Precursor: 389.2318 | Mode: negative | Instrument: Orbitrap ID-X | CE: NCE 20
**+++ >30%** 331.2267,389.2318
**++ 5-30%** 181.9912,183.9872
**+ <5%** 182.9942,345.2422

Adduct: [M-H]-
Neutral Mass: 390.2406
Formula: C23H34O5
Name: Treprostinil
Smiles: CCCCCC(O)CCC1C(O)CC2Cc3c(cccc3OCC(=O)O)CC21
